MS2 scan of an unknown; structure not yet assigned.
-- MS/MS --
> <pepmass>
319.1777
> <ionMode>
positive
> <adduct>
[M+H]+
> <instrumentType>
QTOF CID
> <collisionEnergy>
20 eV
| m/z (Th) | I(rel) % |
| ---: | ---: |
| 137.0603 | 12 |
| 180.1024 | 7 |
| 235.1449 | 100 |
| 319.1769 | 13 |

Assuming [M+H]+, subtracting the adduct gives 319.1777 - 1.0073 = 318.1704 Da for the neutral.
25 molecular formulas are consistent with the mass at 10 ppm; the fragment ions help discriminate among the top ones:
C13H23FN4O4 +0.3 ppm, 100%
C14H27N2O4P -1.3 ppm, 100%
C9H22N10OS +1.7 ppm, 100%
C16H22N4O3 +3.9 ppm, 100%
C11H23ClN8O +6.6 ppm, 100%
Tie-break: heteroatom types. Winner C16H22N4O3 (+3.9 ppm, RDBE 8); runner-up C13H23FN4O4 needs more element kinds.
Fragment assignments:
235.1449 C13H19N2O2+, loss of C3H4N2O
180.1024 C10H14NO2+, loss of C6H9N3O
137.0603 C8H9O2+, loss of C8H14N4O
It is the C16H22N4O3 compound drawn as Cc1nc(CN2CCN(C(=O)c3occc3C(C)C)CC2)no1.
